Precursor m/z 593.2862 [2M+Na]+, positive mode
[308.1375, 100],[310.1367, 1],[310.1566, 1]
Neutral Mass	285.1477
Formula	C16H19N3O2
Precursor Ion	C32H38N6NaO4+
Fragments	308.1375 C16H19N3NaO2+
Instrument	Bruker timsTOF Pro 2
Collision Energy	40 eV
Ccs	268.4
